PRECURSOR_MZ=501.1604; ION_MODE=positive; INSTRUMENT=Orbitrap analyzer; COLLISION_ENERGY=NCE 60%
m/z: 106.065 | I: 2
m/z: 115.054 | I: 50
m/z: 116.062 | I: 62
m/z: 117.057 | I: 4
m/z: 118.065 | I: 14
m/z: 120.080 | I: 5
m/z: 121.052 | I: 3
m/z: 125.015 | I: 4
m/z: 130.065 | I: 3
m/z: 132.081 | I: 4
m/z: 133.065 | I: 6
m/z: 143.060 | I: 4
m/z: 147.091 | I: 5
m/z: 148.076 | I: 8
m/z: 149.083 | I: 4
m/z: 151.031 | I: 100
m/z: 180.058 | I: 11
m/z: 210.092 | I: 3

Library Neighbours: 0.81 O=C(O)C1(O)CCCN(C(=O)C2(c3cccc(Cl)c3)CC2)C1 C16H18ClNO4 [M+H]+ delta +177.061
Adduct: [M+H]+
Candidate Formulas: C29H26Cl2N4 (-0.7 ppm), C26H29ClN2O4S (-1.1 ppm), C21H26F2N4O6S (-2.0 ppm), C21H32ClF3N2O2S2 (-2.9 ppm), C13H27F3N6O9S (+3.8 ppm); 222 CHNOPSFCl formulas within 5 ppm
Formula: C26H29ClN2O4S
Fragments: 151.031 C9H8Cl+, 116.062 C9H8+, 115.054 C9H7+
Name: kn-93
Smiles: COc1ccc(S(=O)(=O)N(CCO)c2ccccc2CN(C)CC=Cc2ccc(Cl)cc2)cc1
